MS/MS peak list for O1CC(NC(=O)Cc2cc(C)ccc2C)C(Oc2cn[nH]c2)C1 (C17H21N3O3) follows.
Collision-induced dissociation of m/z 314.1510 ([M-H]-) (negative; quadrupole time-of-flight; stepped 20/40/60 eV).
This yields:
82.0174:30 109.0410:21 119.0852:4 121.0397:3 138.0667:11 139.0502:4 145.0661:11 151.0504:6 168.0777:100 194.0569:25 204.1024:4 314.1523:65
CCS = 174.2
